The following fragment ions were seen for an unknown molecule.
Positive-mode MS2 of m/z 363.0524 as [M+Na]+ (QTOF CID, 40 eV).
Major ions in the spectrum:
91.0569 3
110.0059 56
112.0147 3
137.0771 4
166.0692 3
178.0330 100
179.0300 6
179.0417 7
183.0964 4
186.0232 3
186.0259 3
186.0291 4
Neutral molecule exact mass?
340.0630
What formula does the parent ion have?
C16H12N4NaO3S+
Fragment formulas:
186.0259 C7H5N3NaO2+; 178.0330 C9H8NOS+
Calculated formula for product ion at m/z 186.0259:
C7H5N3NaO2+
Which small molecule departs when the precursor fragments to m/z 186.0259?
C9H7NOS
What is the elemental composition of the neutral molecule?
C16H12N4O3S
How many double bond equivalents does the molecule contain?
13
Annotated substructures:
pyridine, thiophene
Structure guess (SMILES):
c1ccnc(-c2noc(=O)n2Cc2nc(-c3cccs3)oc2C)c1
